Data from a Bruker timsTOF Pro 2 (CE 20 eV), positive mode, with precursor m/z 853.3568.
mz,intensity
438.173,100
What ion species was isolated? [2M+Na]+
Neutral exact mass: 415.1831
Formula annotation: C18H24F3N5O3
